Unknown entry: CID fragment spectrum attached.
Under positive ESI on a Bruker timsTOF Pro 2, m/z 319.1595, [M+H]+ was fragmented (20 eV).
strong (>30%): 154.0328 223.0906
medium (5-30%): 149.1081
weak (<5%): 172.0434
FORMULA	C16H22N4OS
SMILES	Cc1nn(C)cc1C1CCCN1C(=O)c1csc(C(C)C)n1
